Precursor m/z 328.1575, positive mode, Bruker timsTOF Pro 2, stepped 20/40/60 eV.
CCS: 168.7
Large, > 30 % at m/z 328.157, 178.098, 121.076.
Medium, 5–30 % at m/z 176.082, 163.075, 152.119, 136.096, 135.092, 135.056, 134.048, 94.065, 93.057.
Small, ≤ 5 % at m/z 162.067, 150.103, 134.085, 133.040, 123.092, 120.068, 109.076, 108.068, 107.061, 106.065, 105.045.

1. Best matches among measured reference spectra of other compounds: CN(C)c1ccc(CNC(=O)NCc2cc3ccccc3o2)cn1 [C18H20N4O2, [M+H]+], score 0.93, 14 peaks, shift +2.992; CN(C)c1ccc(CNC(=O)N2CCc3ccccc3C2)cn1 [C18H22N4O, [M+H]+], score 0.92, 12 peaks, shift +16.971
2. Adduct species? [M+H]+
3. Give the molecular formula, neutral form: C17H18FN5O
4. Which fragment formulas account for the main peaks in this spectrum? 178.098 C9H12N3O+; 135.092 C8H11N2+; 121.076 C7H9N2+
5. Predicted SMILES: CN(C)c1ccc(CNC(=O)NCc2ccc(C#N)cc2F)cn1
6. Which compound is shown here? 1-[(4-cyano-2-fluorophenyl)methyl]-3-{[6-(dimethylamino)pyridin-3-yl]methyl}urea
